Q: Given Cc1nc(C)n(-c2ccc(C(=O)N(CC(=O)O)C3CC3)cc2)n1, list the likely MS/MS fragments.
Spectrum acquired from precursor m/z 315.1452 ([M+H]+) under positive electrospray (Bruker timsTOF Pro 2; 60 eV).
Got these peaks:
92.050 5
98.072 7 C4H8N3+
103.055 3
104.051 8
131.061 20
133.077 3
145.077 10
172.088 26 C10H10N3+
173.095 100
202.099 3 C11H12N3O+
218.093 5
241.110 7 C13H13N4O+
CCS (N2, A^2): 181.0
